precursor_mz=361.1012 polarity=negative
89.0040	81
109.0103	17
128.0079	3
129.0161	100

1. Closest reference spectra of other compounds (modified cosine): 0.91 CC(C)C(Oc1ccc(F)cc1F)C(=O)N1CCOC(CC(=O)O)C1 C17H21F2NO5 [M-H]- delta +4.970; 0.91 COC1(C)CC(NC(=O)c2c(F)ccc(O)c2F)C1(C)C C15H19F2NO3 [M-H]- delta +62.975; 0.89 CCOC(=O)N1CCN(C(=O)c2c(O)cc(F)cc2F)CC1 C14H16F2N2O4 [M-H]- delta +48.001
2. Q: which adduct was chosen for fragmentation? [M-H]-
3. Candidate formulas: C18H16F2N2O4 (+1.8 ppm), C13H26Cl2FN2O2P (-2.3 ppm), C12H17F2N6O3P (+4.7 ppm), C9H24ClN6O3PS (+7.7 ppm), C24H14N2O2 (+8.1 ppm); 119 CHNOPSFCl formulas within 10 ppm
4. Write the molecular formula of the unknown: C18H16F2N2O4
5. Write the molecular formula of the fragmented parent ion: C18H15F2N2O4-
6. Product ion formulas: 129.0161 C6H3F2O-
7. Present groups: amide, phenol, carbamate, benzene ring, aryl fluoride
8. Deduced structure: Oc1cc(F)cc(F)c1C(=O)NC(C)c1ccc(N2CCOC2=O)cc1
9. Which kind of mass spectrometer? Bruker timsTOF Pro 2
10. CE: 60 eV
11. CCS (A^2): 190.5
